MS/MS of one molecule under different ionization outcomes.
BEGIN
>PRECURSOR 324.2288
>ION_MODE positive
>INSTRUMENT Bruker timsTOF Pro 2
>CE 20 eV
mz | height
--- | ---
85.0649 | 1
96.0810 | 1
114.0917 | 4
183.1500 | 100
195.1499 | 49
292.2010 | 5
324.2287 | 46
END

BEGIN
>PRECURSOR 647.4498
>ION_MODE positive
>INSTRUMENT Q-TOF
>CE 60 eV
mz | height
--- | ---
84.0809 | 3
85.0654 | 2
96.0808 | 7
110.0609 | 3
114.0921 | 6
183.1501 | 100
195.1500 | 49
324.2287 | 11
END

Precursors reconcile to 323.2215 from 324.2288 as [M+H]+, 323.2213 from 647.4498 as [2M+H]+.
{"formula": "C17H29N3O3", "fragments": "from the [M+H]+ precursor, 292.2010 C16H26N3O2+; 195.1499 C11H19N2O+; 183.1500 C10H19N2O+; 114.0917 C6H12NO+", "smiles": "COC1(C(=O)N2CCCC(N3CCCCC3=O)C2)CCNCC1"}
